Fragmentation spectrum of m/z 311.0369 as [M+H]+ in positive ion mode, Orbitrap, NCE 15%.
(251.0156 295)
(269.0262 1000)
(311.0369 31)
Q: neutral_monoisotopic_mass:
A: 310.0291
Q: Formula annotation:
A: C12H11ClN4O2S
Q: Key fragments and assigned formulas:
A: 269.0262 C10H10ClN4OS+; 251.0156 C10H8ClN4S+
Q: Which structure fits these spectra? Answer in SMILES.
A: CSc1nc(=O)c(-c2cc(Cl)ccc2NC(C)=O)n[nH]1
